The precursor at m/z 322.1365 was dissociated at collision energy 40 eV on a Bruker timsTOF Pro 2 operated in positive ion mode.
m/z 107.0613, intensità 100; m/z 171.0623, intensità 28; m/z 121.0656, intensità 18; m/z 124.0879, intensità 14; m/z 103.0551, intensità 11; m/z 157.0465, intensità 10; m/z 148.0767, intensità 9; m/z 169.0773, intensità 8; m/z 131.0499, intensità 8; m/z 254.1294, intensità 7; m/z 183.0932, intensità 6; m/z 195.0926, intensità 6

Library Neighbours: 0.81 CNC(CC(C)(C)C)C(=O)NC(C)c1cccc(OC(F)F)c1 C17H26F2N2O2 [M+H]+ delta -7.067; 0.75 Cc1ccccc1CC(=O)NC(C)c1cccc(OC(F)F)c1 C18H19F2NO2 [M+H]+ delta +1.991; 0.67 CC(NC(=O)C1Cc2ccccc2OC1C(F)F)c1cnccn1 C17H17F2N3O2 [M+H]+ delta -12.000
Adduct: [M+H]+
Neutral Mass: 321.1289
Formula: C16H17F2N3O2
Precursor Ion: C16H18F2N3O2+
Fragments: 171.0623 C9H9F2O+; 157.0465 C8H7F2O+
Rdbe: 9
Smiles: CC(NC(=O)CCc1cccc(OC(F)F)c1)c1cnccn1
